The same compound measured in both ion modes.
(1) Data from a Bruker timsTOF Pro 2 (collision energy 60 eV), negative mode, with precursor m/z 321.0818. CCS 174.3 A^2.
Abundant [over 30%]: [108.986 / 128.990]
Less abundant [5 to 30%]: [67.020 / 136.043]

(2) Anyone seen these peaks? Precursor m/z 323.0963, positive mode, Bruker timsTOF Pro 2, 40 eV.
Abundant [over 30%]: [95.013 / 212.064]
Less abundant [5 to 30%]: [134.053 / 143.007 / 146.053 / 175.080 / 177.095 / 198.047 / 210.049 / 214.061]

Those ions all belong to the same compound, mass 322.0891 from 321.0818 as [M-H]-, 322.0890 from 323.0963 as [M+H]+.
Q: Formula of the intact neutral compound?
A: C16H16ClFN2O2
Q: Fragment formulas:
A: from the [M-H]- precursor, 128.990 C6H3ClF-
Q: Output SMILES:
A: CN1CCC(NC(=O)c2ccoc2)C1c1ccc(Cl)c(F)c1
Q: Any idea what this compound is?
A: N-[2-(4-chloro-3-fluorophenyl)-1-methylpyrrolidin-3-yl]furan-3-carboxamide
